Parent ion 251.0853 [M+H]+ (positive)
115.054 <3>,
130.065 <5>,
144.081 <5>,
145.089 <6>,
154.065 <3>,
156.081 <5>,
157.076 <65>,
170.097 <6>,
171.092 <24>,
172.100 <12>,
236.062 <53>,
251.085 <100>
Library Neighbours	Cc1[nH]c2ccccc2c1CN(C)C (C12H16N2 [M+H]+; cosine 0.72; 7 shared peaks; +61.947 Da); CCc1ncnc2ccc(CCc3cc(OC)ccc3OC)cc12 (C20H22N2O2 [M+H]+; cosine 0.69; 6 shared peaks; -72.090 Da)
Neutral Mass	250.0776
Formula	C12H14N2O2S
Name	Dansylamide
Smiles	CN(C)c1cccc2c(S(N)(=O)=O)cccc12
Instrument	Orbitrap ID-X
Collision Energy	merged NCE 20/45/60
